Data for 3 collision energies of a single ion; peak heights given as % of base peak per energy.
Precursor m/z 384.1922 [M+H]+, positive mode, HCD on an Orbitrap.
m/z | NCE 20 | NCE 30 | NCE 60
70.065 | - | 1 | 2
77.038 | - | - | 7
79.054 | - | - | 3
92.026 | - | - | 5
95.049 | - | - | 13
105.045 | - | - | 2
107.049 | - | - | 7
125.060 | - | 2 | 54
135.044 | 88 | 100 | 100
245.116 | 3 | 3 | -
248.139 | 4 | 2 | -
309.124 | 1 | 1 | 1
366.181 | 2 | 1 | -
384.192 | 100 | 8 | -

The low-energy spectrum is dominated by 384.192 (C21H26N3O4+), the high-energy spectrum by 135.044 (C8H7O2+).
Question: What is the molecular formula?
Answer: C21H25N3O4
Question: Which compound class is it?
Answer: Benzenoids > Benzene and substituted derivatives > Anilides
Question: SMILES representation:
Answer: COC(=O)c1ccc(N2CCN(C)CC2)c(NC(=O)c2cccc(OC)c2)c1
